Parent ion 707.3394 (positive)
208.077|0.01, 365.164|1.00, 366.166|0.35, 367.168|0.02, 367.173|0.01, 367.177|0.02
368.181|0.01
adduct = [2M+Na]+
neutral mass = 342.1744
formula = C20H23FN2O2
rdbe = 10
smiles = Cc1cccc(N(C)C(=O)c2ccc(N3CCOCC3)c(F)c2)c1C
name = N-(2,3-dimethylphenyl)-3-fluoro-N-methyl-4-(morpholin-4-yl)benzamide
instrument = Bruker timsTOF Pro 2
collision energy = 60 eV
ccs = 273.6
